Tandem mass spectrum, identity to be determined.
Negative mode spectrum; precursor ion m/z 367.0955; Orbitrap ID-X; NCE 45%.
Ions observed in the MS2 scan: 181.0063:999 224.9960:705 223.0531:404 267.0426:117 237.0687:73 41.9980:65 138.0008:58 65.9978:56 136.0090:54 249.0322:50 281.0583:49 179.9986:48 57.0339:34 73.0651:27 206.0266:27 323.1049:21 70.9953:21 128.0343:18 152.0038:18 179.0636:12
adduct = [M-H]-
precursor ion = C16H19N2O6S-
fragments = 237.0687 C11H13N2O2S-, 224.9960 C8H5N2O4S-, 223.0531 C10H11N2O2S-, 181.0063 C7H5N2O2S-, 136.0090 C6H4N2S-, 57.0339 C3H5O-, 41.9980 CNO-
formula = C16H20N2O6S
rdbe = 8
smiles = Cc1c(C(=O)O)sc2[nH]c(=O)n(C(C)(C)C(=O)OC(C)(C)C)c(=O)c12
